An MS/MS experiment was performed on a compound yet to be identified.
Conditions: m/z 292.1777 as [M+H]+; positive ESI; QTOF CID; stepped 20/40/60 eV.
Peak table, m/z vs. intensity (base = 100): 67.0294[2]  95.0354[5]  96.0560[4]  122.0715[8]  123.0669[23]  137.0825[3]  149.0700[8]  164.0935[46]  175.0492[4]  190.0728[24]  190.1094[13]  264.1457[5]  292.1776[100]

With [M+H]+ as the ion type, we get M = 292.1777 - 1.0073 = 291.1704.
Mass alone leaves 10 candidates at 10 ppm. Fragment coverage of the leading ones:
C12H26N3O3P -2.6 ppm, 86%
C14H21N5O2 +3.1 ppm, 100%
C13H25NO6 +7.7 ppm, 93%
Of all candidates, C14H21N5O2 explains the product ions best (+3.1 ppm, RDBE 7).
Annotated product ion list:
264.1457 C12H18N5O2+, loss of ethylene (C2H4)
190.1094 C9H12N5+, loss of C5H10O2
164.0935 C7H10N5+, loss of C7H12O2
The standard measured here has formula C14H21N5O2 and structure CCOC(=O)C(C)C(C)Nc1cc(CC)nc2ncnn12.
